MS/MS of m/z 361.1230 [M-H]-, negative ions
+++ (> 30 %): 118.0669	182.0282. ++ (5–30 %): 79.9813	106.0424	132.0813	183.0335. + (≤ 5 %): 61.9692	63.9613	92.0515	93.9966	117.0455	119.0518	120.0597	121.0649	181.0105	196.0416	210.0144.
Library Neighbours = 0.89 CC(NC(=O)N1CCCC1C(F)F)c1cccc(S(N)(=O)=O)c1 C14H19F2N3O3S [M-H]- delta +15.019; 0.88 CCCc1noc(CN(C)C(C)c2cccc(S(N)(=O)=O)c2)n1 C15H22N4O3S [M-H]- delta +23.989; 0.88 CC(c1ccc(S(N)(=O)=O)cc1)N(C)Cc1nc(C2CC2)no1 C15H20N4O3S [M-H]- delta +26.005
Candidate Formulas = C18H22N2O4S (+0.7 ppm), C15H29ClF2OS2 (-3.8 ppm), C15H26N2O4S2 (-8.6 ppm); 102 CHNOPSFCl formulas within 10 ppm
Formula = C18H22N2O4S
Smiles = COc1cc(CC(=O)NC(C)c2cccc(S(N)(=O)=O)c2)ccc1C
Instrument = Bruker timsTOF Pro 2
Collision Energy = 60 eV
Ccs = 185.1
